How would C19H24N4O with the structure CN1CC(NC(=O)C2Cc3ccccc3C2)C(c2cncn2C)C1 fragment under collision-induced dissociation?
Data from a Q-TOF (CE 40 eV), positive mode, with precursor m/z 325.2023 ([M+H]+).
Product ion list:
m/z 109.0764 ... 47 [C6H9N2+] | 117.0703 ... 97 [C9H9+] | 121.0762 ... 47 [C7H9N2+] | 123.0919 ... 44 [C7H11N2+] | 124.0876 ... 41 [C6H10N3+] | 133.0764 ... 24 [C8H9N2+] | 162.1031 ... 53 [C9H12N3+] | 164.1185 ... 68 [C9H14N3+] | 181.1455 ... 100 [C9H17N4+] | 268.1449 ... 84 [C16H18N3O+] | 282.1598 ... 35 [C17H20N3O+] | 325.2029 ... 33 [C19H25N4O+].
CCS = 181.5
